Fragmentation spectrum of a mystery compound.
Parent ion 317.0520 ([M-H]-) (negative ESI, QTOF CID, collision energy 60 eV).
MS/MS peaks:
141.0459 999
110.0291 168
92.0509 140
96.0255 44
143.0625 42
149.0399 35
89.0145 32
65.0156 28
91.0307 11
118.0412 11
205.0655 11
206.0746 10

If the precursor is [M-H]-, then M = 317.0520 + 1.0073 = 318.0593 Da.
With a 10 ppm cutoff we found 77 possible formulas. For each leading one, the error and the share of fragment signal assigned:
C15H15N2O2PS +0.3 ppm, 100%
C11H12F2N4O3S -1.7 ppm, 100%
C14H11FN4O2S +1.9 ppm, 100%
C9H12ClFN8S +4.6 ppm, 100%
Coverage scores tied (C14H11FN4O2S, C15H15N2O2PS); formula set to C14H11FN4O2S (+1.9 ppm, RDBE 11).
Formulas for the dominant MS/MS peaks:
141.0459 C9H5N2-, loss of C5H5FN2O2S
96.0255 C5H3FN-, loss of C9H7N3O2S
89.0145 C5HN2-, loss of C9H9FN2O2S
Compound: O=S(=O)(Nc1ccncc1F)c1cnn(-c2ccccc2)c1; Formula: C14H11FN4O2S
